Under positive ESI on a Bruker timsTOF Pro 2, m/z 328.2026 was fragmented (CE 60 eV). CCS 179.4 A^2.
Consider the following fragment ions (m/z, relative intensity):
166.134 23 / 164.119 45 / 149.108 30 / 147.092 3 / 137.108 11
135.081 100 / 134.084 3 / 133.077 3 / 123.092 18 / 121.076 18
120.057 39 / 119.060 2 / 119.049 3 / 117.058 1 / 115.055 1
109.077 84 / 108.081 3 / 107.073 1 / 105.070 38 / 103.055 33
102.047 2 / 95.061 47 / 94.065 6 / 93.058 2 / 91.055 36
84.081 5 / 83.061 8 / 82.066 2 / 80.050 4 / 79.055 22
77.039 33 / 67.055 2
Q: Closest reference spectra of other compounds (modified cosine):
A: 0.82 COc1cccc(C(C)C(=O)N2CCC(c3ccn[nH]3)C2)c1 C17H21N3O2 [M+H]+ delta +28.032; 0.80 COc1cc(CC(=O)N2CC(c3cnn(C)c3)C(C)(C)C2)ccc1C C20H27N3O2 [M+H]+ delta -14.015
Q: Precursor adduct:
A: [M+H]+
Q: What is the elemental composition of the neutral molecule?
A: C19H25N3O2
Q: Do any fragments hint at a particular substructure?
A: 91.055 = benzyl/tropylium; 77.039 = phenyl
Q: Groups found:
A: amide; methoxy; benzene ring; piperidine; pyrazole
Q: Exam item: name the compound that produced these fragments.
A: 2-(3-methoxy-4-methylphenyl)-1-[4-(3-methyl-1H-pyrazol-5-yl)piperidin-1-yl]ethan-1-one
Q: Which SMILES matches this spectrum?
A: COc1cc(CC(=O)N2CCC(c3cc(C)n[nH]3)CC2)ccc1C
